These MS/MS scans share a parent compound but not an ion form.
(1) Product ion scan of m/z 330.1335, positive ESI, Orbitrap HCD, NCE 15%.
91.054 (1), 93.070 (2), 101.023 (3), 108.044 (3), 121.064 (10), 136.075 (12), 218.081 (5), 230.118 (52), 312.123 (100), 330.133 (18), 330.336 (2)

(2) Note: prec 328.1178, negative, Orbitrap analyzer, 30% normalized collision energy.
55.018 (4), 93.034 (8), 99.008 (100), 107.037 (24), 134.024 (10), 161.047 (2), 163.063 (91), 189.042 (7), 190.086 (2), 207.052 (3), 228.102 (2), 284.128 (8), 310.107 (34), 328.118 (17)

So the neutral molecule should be 329.1262 from 330.1335 as [M+H]+, 329.1251 from 328.1178 as [M-H]-.
Q: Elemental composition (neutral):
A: C18H19NO5
Q: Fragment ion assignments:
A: from the [M+H]+ precursor, 312.123 C18H18NO4+, 230.118 C14H16NO2+, 218.081 C12H12NO3+, 136.075 C8H10NO+, 121.064 C8H9O+
Q: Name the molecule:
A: 4-oxo-4-[4-(2-phenoxyethoxy)anilino]butanoic acid
Q: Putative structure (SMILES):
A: O=C(O)CCC(=O)Nc1ccc(OCCOc2ccccc2)cc1
